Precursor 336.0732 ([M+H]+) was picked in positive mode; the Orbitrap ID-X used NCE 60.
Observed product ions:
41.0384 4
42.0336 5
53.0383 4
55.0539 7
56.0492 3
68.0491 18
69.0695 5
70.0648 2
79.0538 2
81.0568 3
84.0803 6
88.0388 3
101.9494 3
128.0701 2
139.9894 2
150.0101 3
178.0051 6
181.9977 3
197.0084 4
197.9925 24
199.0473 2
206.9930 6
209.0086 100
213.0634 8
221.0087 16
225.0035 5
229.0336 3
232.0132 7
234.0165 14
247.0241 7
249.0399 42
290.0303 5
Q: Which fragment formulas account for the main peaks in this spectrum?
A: 249.0399 C10H9ClF3N2+, 247.0241 C10H7ClF3N2+, 232.0132 C10H6ClF3N+, 221.0087 C8H5ClF3N2+, 213.0634 C10H8F3N2+, 209.0086 C7H5ClF3N2+, 68.0491 C4H6N+, 55.0539 C4H7+
Q: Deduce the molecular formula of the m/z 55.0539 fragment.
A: C4H7+
Q: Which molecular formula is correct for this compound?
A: C13H13ClF3N3O2
Q: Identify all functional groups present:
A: carbamate, pyridine, pyrrolidine, trifluoromethyl, aryl chloride
Q: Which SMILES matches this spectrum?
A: O=C1OCCN1C1CCN(c2ncc(C(F)(F)F)cc2Cl)C1
